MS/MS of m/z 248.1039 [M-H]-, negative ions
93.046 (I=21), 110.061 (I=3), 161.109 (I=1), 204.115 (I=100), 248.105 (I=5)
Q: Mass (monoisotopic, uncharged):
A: 249.1113
Q: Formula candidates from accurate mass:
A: C12H15N3O3 (-0.7 ppm), C7H15F4N3O2 (+4.6 ppm), C12H18ClF2N (+6.4 ppm); 9 CHNOPSFCl formulas within 10 ppm
Q: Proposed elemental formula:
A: C12H15N3O3
Q: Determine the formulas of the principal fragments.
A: 204.115 C11H14N3O-, 110.061 C6H8NO-, 93.046 C5H5N2-
Q: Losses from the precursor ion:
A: CO2 (carbon dioxide) to 204.115
Q: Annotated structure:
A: CC1NC(=O)CCC1Nc1cccc(C(=O)O)n1
Q: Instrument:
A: Bruker timsTOF Pro 2
Q: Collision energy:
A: 20 eV
Q: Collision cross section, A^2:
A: 161.1
